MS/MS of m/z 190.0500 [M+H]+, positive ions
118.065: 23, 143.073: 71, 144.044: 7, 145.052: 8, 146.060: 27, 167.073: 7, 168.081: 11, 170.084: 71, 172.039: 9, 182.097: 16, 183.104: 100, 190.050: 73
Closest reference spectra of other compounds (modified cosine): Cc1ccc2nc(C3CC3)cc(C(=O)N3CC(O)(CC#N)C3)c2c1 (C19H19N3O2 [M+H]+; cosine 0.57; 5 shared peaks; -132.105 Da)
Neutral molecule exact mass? 189.0426
Formula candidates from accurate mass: C10H7NO3 (+0.7 ppm), C8H9F2NS (+1.8 ppm), C5H10F3NOS (-4.2 ppm)
MolecularFormula: C10H7NO3
MS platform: Orbitrap ID-X
Which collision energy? NCE 45
